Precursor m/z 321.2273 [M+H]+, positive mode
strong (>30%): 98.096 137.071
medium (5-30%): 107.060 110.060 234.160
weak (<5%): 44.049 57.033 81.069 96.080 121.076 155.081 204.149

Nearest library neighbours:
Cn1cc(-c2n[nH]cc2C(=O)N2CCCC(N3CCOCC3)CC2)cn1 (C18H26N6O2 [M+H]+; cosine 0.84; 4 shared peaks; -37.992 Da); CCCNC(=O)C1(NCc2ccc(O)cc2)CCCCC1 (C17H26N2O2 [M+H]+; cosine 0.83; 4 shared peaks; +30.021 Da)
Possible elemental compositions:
C16H32O6 (+0.4 ppm), C12H29ClN8 (-1.1 ppm), C17H36OS2 (-2.3 ppm), C17H28N4O2 (-3.8 ppm), C13H24N10 (+4.6 ppm); 8 CHNOPSFCl formulas within 5 ppm
Chemical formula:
C17H28N4O2
Give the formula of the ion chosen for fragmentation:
C17H29N4O2+
Major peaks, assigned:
234.160 C13H20N3O+, 137.071 C7H9N2O+, 110.060 C6H8NO+, 107.060 C6H7N2+, 98.096 C6H12N+
Substructure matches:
tertiary amine; piperidine; morpholine; pyrazole
Elucidated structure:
C1CCN(Cc2n[nH]c3c2COCC3)C(CN2CCOCC2)C1
Common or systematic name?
4-{[1-({1H,4H,6H,7H-pyrano[4,3-c]pyrazol-3-yl}methyl)piperidin-2-yl]methyl}morpholine
Which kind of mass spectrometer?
Orbitrap ID-X
Which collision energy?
60% (normalized)
